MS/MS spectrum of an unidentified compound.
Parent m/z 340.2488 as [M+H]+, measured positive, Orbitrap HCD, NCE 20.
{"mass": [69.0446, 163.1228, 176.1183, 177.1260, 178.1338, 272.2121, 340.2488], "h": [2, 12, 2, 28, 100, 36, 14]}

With [M+H]+ as the ion type, we get M = 340.2488 - 1.0073 = 339.2415.
Candidates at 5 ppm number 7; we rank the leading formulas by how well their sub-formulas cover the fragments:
C20H29N5 -2.3 ppm, 100%
C13H34N5O3P +4.7 ppm, 20%
C12H33N7O2S -0.4 ppm, 0%
C19H33NO4 +1.7 ppm, 0%
Given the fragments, C20H29N5 is the most plausible formula (-2.3 ppm; RDBE 9).
Diagnostic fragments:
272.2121 C17H26N3+, loss of C3H4N2
178.1338 C10H16N3+, loss of C10H14N2
177.1260 C10H15N3+, loss of C10H15N2
163.1228 C10H15N2+, loss of C10H15N3
Putative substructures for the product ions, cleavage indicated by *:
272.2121 *C(NCc1ccnc(N2CCCC2)c1)C1CCCCC1
178.1338 *NC(c1ncc[nH]1)C1CCCCC1
163.1228 *C(c1ncc[nH]1)C1CCCCC1
Structure: c1cc(CNC(c2ncc[nH]2)C2CCCCC2)cc(N2CCCC2)n1 (C20H29N5).
